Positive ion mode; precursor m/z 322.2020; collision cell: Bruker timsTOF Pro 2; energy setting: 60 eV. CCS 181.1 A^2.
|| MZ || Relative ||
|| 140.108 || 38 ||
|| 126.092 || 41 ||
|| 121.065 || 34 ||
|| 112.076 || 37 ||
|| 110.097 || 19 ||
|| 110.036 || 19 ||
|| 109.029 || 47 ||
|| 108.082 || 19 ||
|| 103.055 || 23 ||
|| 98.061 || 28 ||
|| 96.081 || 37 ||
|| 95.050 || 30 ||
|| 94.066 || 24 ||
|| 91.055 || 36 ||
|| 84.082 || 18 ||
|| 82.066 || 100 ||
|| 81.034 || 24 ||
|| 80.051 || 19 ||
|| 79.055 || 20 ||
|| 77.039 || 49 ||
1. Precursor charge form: [M+H]+
2. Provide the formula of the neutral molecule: C18H27NO4
3. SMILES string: CCOc1ccc(OCC(O)CN2CCOC3(CCC3)C2)cc1
4. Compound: 1-(4-ethoxyphenoxy)-3-{5-oxa-8-azaspiro[3.5]nonan-8-yl}propan-2-ol
